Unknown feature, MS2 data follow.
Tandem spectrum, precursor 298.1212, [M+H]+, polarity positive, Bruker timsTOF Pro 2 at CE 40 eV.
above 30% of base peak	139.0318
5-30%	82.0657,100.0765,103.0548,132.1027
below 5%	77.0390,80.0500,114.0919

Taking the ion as [M+H]+, the neutral mass is 298.1212 - 1.0073 = 297.1139 Da.
Mass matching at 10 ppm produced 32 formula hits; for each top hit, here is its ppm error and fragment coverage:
C15H20ClNO3 +2.5 ppm, 100%
C14H20NO4P +3.1 ppm, 100%
C13H17ClFN5 -5.8 ppm, 76%
C16H15N3O3 +8.7 ppm, 38%
C9H18F2N5O2P -9.1 ppm, 96%
Both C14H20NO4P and C15H20ClNO3 rationalize the MS/MS pattern to the same extent, and the correct formula is C15H20ClNO3 (+2.5 ppm, RDBE 6).
Explained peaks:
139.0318 C8H8Cl+, loss of C7H13NO3
132.1027 C6H14NO2+, loss of C9H7ClO
103.0548 C8H7+, loss of C7H14ClNO3
100.0765 C5H10NO+, loss of C10H11ClO2
82.0657 C5H8N+, loss of C10H13ClO3
Which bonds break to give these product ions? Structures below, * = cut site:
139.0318 *Cc1cccc(C)c1Cl
132.1027 *N1CC(OC)CC1CO
103.0548 *Cc1cccc(C)c1*
Structure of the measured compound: 2-(2-chloro-3-methylphenyl)-1-[(2S,4R)-2-(hydroxymethyl)-4-methoxypyrrolidin-1-yl]ethan-1-one, C15H20ClNO3, COC1CC(CO)N(C(=O)Cc2cccc(C)c2Cl)C1.
